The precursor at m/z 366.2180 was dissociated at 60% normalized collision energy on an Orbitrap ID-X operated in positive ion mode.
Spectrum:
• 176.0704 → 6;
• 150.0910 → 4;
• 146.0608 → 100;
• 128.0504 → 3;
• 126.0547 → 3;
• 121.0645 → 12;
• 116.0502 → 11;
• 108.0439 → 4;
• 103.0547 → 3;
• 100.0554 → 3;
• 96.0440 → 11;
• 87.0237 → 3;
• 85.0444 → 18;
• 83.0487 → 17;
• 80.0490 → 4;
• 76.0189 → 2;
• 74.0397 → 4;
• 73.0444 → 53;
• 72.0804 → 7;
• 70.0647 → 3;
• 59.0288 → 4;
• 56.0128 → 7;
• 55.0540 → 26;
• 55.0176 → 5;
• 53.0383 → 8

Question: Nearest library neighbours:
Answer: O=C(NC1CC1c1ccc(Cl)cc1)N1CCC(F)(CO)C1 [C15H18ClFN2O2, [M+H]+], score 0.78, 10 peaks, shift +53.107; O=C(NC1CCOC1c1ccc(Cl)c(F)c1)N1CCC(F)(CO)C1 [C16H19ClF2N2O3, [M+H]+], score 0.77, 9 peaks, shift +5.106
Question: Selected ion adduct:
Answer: [M+H]+
Question: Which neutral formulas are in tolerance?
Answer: C14H29ClFN7O (+0.3 ppm), C22H27N3O2 (+1.1 ppm), C19H28FN3O3 (-2.0 ppm), C12H28FN9OS (-3.9 ppm), C21H32ClNO2 (-3.9 ppm); 17 CHNOPSFCl formulas within 5 ppm
Question: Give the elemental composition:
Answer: C19H28FN3O3
Question: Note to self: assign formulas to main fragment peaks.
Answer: 146.0608 C6H9FNO2+, 73.0444 C4H6F+, 55.0540 C4H7+
Question: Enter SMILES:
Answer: COc1ccccc1C(CNC(=O)N1CCC(F)(CO)C1)N1CCCC1
